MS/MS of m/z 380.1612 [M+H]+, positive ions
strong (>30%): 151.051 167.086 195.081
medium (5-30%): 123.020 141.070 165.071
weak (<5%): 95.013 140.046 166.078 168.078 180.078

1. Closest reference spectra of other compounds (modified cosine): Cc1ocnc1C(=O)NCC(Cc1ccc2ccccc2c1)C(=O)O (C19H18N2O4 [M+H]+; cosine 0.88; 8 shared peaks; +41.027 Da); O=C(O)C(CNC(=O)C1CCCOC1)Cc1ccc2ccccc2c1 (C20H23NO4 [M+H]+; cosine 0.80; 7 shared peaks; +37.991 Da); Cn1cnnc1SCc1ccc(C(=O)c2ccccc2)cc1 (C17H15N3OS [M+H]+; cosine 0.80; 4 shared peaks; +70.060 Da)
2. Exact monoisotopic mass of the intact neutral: 379.1532
3. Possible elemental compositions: C21H21N3O4 (+1.9 ppm), C24H20F3N (-2.3 ppm), C17H27ClFNO5 (-5.9 ppm), C14H18FN9O3 (+6.0 ppm); 93 CHNOPSFCl formulas within 10 ppm
4. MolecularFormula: C21H21N3O4
5. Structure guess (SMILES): CCn1nc(C(=O)NCC(Cc2ccc3ccccc3c2)C(=O)O)ccc1=O
6. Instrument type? Bruker timsTOF Pro 2
7. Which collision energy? 40 eV
8. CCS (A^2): 180.3
